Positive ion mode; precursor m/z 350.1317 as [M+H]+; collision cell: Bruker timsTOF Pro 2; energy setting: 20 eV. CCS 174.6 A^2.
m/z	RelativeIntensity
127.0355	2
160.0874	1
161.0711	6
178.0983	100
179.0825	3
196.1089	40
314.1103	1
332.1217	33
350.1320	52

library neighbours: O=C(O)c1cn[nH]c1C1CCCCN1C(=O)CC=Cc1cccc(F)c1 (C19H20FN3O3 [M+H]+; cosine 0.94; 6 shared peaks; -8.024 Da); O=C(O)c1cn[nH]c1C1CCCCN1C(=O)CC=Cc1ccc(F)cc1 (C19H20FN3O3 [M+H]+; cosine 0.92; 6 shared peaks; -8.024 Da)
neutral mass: 349.1238
formula: C17H17F2N3O3
precursor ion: C17H18F2N3O3+
smiles: O=C(O)c1cn[nH]c1C1CCCCN1C(=O)Cc1ccc(F)cc1F
